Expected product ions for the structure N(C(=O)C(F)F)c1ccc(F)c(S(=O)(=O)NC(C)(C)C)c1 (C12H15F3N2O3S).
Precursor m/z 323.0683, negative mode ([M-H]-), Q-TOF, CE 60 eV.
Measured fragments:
mass/charge	RA	Ion
77.966	37	NO2S-
88.019	43	C6H2N-
100.019	40
108.026	107	C6H3FN-
114.022	29
116.014	176	C7H2NO-
130.018	26
136.020	1000	C7H3FNO-
168.027	30	C8H4F2NO-
187.026	276
194.988	21	C7H3N2O3S-
CCS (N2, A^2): 167.4
